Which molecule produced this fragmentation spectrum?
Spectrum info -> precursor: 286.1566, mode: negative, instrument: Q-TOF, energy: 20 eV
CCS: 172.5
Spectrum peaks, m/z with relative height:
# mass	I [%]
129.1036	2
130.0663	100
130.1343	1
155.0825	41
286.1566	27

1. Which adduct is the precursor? [M-H]-
2. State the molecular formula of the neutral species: C16H21N3O2
3. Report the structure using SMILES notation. Cc1[nH]c2ccccc2c1C(=O)NCC(=O)NC(C)(C)C
4. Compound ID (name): N-tert-butyl-2-[(2-methyl-1H-indol-3-yl)formamido]acetamide
